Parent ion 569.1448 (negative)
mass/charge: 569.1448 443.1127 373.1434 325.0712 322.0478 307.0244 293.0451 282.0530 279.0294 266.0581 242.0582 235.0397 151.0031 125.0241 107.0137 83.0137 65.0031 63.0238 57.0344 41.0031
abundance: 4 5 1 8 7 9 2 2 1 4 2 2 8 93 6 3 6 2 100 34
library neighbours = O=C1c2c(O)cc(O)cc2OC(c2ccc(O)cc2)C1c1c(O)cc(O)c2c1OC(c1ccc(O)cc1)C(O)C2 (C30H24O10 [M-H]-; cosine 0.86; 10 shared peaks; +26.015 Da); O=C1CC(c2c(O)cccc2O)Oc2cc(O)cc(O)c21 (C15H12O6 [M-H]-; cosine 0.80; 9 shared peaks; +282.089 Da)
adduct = [M-H]-
formula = C32H26O10
fragments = 325.0712 C18H13O6-; 322.0478 C18H10O6-; 307.0244 C17H7O6-; 151.0031 C7H3O4-; 125.0241 C6H5O3-; 65.0031 C4HO-; 57.0344 C3H5O-; 41.0031 C2HO-
class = Phenylpropanoids and polyketides > Flavonoids > Biflavonoids and polyflavonoids
np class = Shikimates and Phenylpropanoids; Flavonoids
name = (-)-CHAMAEJASMENIN B
smiles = COc1ccc(C2Oc3cc(O)cc(O)c3C(=O)C2C2C(=O)c3c(O)cc(O)cc3OC2c2ccc(OC)cc2)cc1
instrument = Orbitrap ID-X, MSn scans merged into one pseudo-MS2
collision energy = merged NCE 20/30/40/60
